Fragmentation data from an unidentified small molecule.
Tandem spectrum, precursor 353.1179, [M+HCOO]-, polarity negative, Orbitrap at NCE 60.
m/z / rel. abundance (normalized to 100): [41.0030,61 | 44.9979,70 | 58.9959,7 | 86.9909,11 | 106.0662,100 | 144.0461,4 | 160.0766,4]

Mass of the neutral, [M+HCOO]- basis: 353.1179 - 44.9982 = 308.1197 Da
20 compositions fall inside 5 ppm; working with C15H20N2O3S (+0.8 ppm; RDBE 7).
What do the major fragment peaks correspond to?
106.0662 C7H8N-, loss of C9H13NO5S
86.9909 C3H3OS-, loss of C13H18N2O4
58.9959 C2H3S-, loss of C14H18N2O5
41.0030 C2HO-, loss of C14H20N2O4S
Cleaved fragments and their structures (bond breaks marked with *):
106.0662 *Nc1ccc(C)cc1
Best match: O=C(CSCC(=O)Nc1ccc(C)cc1)N1CCOCC1 [C15H20N2O3S]
